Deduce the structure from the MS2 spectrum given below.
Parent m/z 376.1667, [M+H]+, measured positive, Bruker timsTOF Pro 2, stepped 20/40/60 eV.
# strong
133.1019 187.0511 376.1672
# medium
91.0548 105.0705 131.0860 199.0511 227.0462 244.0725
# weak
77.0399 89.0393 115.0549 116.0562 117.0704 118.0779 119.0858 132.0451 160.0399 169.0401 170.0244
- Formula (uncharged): C22H21N3O3
- Which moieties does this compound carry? amide; benzene ring; furan; pyrimidine
- Annotated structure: Cc1ccc(C)c(C(C)NC(=O)Cn2cnc3c(oc4ccccc43)c2=O)c1
